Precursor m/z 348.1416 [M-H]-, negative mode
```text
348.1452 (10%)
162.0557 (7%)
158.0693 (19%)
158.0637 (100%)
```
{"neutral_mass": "349.1494", "candidate_formulas": "C14H27N3O3S2 (-1.5 ppm), C17H18F3N5 (-7.3 ppm), C11H26ClF2N5OS (-7.4 ppm), C15H17F2N7O (+7.5 ppm); 55 CHNOPSFCl formulas within 10 ppm", "formula": "C14H27N3O3S2", "smiles": "CC1CCCN(S(=O)(=O)N2CSCC2C(=O)NC(C)(C)C)C1", "instrument": "Bruker timsTOF Pro 2", "collision_energy": "20 eV", "ccs": "176.4"}
